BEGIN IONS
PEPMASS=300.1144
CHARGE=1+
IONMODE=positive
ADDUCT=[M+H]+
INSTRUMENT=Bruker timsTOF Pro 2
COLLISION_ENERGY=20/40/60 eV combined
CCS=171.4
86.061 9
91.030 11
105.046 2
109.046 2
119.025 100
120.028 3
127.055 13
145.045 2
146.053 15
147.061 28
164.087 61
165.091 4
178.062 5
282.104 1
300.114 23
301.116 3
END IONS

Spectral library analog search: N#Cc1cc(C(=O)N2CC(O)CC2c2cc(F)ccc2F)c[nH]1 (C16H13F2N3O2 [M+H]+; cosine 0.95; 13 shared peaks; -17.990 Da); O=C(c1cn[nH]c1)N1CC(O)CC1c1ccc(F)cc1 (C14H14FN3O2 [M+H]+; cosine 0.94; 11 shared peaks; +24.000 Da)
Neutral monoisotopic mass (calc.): 299.1070
Which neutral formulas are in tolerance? C16H14FN3O2 (+0.4 ppm), C9H22N3O4PS (+0.9 ppm), C13H15F2N3O3 (-3.4 ppm), C15H19ClFNO2 (-5.7 ppm), C11H17N5O3S (+6.4 ppm); 33 CHNOPSFCl formulas within 10 ppm
Chemical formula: C16H14FN3O2
Note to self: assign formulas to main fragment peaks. 178.062 C8H8N3O2+, 164.087 C10H11FN+, 147.061 C10H8F+, 146.053 C10H7F+, 86.061 C4H8NO+
Compound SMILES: C(#N)c1cc(C(=O)N2CC(O)CC2c2ccc(F)cc2)c[nH]1
